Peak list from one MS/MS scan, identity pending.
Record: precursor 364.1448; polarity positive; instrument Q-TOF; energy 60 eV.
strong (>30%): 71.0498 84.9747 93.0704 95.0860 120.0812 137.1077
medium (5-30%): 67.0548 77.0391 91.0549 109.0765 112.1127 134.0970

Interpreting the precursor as [M+H]+ gives M = 364.1448 - 1.0073, i.e. 363.1375 Da.
The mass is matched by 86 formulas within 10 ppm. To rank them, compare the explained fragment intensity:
C13H22FN5O4S -0.4 ppm, 100%
C14H26N3O4PS -1.8 ppm, 100%
C15H26ClN3O3S -2.2 ppm, 100%
C16H21N5O3S +2.8 ppm, 100%
C24H17N3O +1.0 ppm, 93%
Tied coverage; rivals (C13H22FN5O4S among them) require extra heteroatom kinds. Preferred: C16H21N5O3S, +2.8 ppm, RDBE 9.
Peak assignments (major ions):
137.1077 C8H13N2+, loss of C8H9N3O3S
120.0812 C8H10N+, loss of C8H12N4O3S
95.0860 C7H11+, loss of C9H11N5O3S
93.0704 C7H9+, loss of C9H13N5O3S
71.0498 C4H7O+, loss of C12H15N5O2S
Here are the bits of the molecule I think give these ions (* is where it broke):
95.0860 *C1(*)CCCCCC1
93.0704 *C1(*)CCCCCC1
71.0498 *C1CCCO1
Candidate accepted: O=C(NC1(c2noc(C3CCCO3)n2)CCCCCC1)c1csnn1, C16H21N5O3S.
